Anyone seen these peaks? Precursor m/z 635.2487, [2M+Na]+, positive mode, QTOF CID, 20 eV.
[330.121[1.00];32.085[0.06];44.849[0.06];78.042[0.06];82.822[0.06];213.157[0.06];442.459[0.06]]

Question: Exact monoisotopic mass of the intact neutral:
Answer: 306.1292
Question: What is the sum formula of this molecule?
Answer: C15H16F2N4O
